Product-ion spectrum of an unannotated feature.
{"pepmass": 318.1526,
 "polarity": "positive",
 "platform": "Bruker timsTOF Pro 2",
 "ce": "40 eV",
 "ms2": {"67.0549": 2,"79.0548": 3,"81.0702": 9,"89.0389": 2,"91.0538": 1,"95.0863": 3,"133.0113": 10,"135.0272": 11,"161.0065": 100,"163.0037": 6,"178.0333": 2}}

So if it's [M+H]+, the molecule itself is 318.1526 - 1.0073 = 317.1453 Da.
Of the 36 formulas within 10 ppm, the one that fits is C18H23NO2S (+1.2 ppm, RDBE 8).
Given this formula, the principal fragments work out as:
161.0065 C9H5OS+, loss of C9H19NO
135.0272 C8H7S+, loss of C10H17NO2
133.0113 C8H5S+, loss of C10H19NO2
81.0702 C6H9+, loss of C12H15NO2S
Structure: CC(CCO)C1(CNC(=O)c2csc3ccccc23)CCC1 (C18H23NO2S).
